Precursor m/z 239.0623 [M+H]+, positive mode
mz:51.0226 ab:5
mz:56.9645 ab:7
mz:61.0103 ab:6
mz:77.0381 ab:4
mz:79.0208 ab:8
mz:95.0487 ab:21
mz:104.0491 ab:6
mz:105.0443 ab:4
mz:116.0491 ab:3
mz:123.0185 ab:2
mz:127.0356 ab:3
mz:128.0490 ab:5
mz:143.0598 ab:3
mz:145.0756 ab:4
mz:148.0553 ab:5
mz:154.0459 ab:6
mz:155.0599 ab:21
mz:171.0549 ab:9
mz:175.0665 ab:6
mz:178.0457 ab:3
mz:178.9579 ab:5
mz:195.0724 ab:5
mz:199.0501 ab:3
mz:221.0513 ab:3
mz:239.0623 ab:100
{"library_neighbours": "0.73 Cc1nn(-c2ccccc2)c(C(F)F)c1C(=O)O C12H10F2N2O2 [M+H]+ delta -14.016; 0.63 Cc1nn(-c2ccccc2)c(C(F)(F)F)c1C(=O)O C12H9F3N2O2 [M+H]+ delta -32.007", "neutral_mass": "238.0554", "formula": "C11H8F2N2O2", "fragments": "195.0724 C10H9F2N2+; 175.0665 C10H8FN2+; 171.0549 C10H7N2O+; 155.0599 C10H7N2+; 128.0490 C9H6N+", "groups": "carboxylic acid; benzene ring; pyrazole", "smiles": "O=C(O)c1cnn(-c2ccccc2)c1C(F)F", "instrument": "Orbitrap ID-X", "collision_energy": "merged NCE 20/45/60"}
